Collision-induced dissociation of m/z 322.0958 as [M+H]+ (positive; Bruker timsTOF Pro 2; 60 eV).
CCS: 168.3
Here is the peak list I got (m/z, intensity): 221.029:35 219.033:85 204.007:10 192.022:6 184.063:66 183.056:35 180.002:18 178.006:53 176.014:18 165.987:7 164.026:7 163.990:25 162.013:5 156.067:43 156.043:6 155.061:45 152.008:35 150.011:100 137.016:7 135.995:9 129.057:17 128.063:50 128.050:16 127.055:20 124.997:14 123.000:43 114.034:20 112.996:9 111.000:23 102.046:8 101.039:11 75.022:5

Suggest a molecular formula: C15H16ClN3O3. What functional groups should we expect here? carboxylic acid, amide, benzene ring, pyrazole, aryl chloride. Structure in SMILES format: CC(CNC(=O)c1cn(C)nc1-c1ccccc1Cl)C(=O)O.
